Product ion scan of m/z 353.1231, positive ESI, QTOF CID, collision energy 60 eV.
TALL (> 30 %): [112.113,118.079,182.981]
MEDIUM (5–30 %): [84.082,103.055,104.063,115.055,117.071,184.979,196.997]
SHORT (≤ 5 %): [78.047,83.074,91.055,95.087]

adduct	[M+H]+
formula	C17H25BrN2O
groups	amide, primary amine, benzene ring, piperidine, aryl bromide
smiles	Cc1cc(CCC(=O)N2CCCC(C(C)N)C2)ccc1Br
